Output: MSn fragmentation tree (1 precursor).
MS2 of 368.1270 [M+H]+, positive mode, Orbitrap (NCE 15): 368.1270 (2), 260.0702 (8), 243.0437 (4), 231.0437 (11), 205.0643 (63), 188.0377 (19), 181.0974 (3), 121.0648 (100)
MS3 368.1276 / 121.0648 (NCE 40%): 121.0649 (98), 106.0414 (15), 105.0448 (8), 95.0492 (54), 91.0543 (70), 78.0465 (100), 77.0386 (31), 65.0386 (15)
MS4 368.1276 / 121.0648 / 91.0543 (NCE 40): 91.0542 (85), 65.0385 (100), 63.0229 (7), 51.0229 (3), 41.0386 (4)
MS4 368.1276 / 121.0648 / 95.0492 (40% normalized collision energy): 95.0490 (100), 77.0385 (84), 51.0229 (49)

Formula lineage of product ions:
C16H22N3O5S+, minus C8H13N3O4S gives C8H9O+, minus CH2O gives C7H7+
C16H22N3O5S+, minus C8H13N3O4S gives C8H9O+, minus C2H2 gives C6H7O+
What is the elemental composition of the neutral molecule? C16H21N3O5S. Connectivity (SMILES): COc1ccc(CNC(=O)N2CC3(C2)C(C(N)=O)CCS3(=O)=O)cc1.
